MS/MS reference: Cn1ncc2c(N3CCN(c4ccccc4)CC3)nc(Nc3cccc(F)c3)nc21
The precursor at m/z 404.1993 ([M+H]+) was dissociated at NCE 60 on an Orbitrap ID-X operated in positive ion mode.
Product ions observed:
44.0492 (35) = C2H6N+
70.0646 (8) = C4H8N+
103.0536 (6) = C8H7+
104.0490 (11) = C7H6N+
118.0646 (17) = C8H8N+
120.0802 (47) = C8H10N+
121.0502 (6)
149.0818 (6)
242.0832 (39) = C12H9FN5+
285.1257 (100) = C14H14FN6+
311.1414 (16) = C16H16FN6+
